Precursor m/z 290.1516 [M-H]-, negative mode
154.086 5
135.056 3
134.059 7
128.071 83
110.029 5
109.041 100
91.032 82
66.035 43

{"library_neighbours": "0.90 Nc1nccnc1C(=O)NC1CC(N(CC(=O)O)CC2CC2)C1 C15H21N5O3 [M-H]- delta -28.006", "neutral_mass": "291.1583", "candidate_formulas": "C15H21N3O3 (+2.0 ppm), C13H23F2N3S (+2.8 ppm), C8H18FN9O2 (+7.3 ppm), C15H24ClF2N (+8.0 ppm); 14 CHNOPSFCl formulas within 10 ppm", "formula": "C15H21N3O3", "smiles": "O=C(O)CN(CC1CC1)C1CC(NC(=O)c2ccc[nH]2)C1", "instrument": "Bruker timsTOF Pro 2", "collision_energy": "60 eV", "ccs": "169.2"}
